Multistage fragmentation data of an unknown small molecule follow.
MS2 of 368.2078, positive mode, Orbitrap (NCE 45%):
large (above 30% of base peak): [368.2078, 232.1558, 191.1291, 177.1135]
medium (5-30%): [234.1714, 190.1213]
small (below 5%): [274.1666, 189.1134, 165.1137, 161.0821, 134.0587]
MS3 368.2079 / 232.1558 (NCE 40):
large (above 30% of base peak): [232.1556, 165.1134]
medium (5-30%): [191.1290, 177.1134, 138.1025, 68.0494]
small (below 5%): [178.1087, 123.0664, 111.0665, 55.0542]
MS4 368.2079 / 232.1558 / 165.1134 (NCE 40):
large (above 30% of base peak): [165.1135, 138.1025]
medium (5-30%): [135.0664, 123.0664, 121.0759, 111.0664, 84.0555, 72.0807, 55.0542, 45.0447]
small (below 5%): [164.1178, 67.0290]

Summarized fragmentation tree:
C20H26N5O2+, minus C8H8O2 gives C12H18N5+, minus C4H5N gives C8H13N4+
Adduct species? [M+H]+. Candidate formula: C20H25N5O2. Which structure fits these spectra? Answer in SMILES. CCC1CN2C=NC(N3CCN(C(=O)COc4ccccc4)CC3)=CC2=N1. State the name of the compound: 1-(4-{2-ETHYL-2H,3H-IMIDAZO[1,2-C]PYRIMIDIN-7-YL}PIPERAZIN-1-YL)-2-PHENOXYETHAN-1-ONE.
